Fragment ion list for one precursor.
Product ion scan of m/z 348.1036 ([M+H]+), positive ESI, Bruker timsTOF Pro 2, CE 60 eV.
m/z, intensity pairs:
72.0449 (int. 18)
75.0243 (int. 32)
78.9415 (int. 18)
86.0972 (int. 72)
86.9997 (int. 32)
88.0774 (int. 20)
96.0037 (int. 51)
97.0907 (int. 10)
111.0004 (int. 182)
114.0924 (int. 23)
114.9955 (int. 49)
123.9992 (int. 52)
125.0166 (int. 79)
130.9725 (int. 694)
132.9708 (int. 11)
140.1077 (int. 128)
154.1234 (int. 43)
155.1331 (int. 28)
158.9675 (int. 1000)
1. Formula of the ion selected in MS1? C15H23ClNO4S+
2. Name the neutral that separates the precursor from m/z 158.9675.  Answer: C9H19NO3
3. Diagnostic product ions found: 125.0166 = chlorobenzyl
4. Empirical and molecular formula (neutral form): C15H22ClNO4S
5. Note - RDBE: 5
6. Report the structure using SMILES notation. CC(CO)C(C)NC(=O)C(C)(C)S(=O)(=O)c1ccc(Cl)cc1
